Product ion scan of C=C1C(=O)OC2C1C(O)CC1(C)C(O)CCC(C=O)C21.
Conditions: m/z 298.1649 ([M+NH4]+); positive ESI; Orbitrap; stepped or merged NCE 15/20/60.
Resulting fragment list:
[91.0540, 13];
[105.0696, 13];
[117.0697, 16];
[128.0619, 11];
[129.0697, 16];
[143.0856, 20];
[145.1013, 12];
[155.0853, 12];
[156.0932, 8];
[166.0778, 9];
[171.1171, 23];
[181.1015, 10];
[199.1121, 45];
[217.1228, 31];
[227.1071, 39];
[245.1175, 76];
[263.1280, 100];
[281.1390, 20];
[298.1653, 57]
